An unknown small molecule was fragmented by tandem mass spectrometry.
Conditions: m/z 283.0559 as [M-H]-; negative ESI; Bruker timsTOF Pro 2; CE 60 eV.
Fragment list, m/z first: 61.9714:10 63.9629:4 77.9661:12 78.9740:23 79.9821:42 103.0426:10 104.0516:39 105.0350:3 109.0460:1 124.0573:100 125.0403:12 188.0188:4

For [M-H]- the neutral molecule weighs 283.0559 + 1.0073 = 284.0632.
Formula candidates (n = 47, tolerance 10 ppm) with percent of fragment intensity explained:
C12H13FN2O3S +0.3 ppm, 100%
C9H14F2N2O4S -3.7 ppm, 100%
C12H16N2O2S2 -7.5 ppm, 100%
Fragment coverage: C12H13FN2O3S equals C12H16N2O2S2. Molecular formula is C12H13FN2O3S (+0.3 ppm, RDBE 7).
Given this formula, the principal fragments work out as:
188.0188 C7H7FNO2S-, loss of C5H5NO
79.9821 H2NO2S-, loss of C12H10FNO
78.9740 HNO2S-, loss of C12H11FNO
77.9661 NO2S-, loss of C12H12FNO
63.9629 O2S-, loss of C12H12FN2O
61.9714 NOS-, loss of C12H12FNO2
Assign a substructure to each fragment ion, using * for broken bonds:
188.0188 *NS(=O)(=O)c1cc(C)cc(F)c1
79.9821 *NS(*)(=O)=O
78.9740 *NS(*)(=O)=O
77.9661 *NS(*)(=O)=O
Conclusion: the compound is Cc1cc(F)cc(S(=O)(=O)NCCc2cnoc2)c1, formula C12H13FN2O3S.
